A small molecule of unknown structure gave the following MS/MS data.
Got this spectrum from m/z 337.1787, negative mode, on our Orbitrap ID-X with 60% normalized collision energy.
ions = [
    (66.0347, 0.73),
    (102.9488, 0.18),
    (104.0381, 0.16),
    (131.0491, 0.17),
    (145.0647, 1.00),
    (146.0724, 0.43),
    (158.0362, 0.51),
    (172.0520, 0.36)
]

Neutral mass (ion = [M-H]-): 337.1787 + 1.0073 = 338.1860 Da.
With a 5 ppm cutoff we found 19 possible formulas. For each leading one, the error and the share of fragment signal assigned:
C10H24ClFN10 +0.5 ppm, 83%
C18H22N6O +1.4 ppm, 95%
C15H23FN6O2 -2.0 ppm, 95%
C16H27N4O2P -3.5 ppm, 95%
Tied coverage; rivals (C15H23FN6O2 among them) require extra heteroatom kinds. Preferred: C18H22N6O, +1.4 ppm, RDBE 11.
MS2 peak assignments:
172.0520 C9H6N3O-, loss of C9H15N3
146.0724 C8H8N3-, loss of C10H13N3O
145.0647 C8H7N3-, loss of C10H14N3O
104.0381 C6H4N2-, loss of C12H17N4O
66.0347 C4H4N-, loss of C14H17N5O
Assign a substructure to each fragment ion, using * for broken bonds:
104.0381 *c1cc(C#N)ccn1
With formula C18H22N6O, the structure that explains the spectrum is N#Cc1ccnc(OCC2CCCN(Cc3nnc4n3CCC4)C2)c1.
